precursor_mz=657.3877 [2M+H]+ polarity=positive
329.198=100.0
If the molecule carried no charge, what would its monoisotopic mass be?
328.1899
Elemental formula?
C18H24N4O2
Which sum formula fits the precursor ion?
C36H49N8O4+
Hydrogen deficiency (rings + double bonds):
9
Which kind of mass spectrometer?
Bruker timsTOF Pro 2
Energy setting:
20 eV
Collision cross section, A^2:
240.4
